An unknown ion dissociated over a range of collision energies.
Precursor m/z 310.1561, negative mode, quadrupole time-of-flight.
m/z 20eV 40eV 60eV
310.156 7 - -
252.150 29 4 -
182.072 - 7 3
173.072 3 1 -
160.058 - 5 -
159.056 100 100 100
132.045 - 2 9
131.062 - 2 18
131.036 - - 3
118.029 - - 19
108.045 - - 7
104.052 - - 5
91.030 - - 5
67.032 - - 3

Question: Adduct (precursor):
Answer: [M-H]-
Question: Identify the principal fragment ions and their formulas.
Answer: 252.150 C16H18N3-, 159.056 C9H7N2O-, 131.062 C8H7N2-, 118.029 C7H4NO-
Question: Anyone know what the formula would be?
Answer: C18H21N3O2
Question: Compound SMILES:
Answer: O=C(COc1cccc(-n2ccnc2)c1)NC(C1CC1)C1CC1
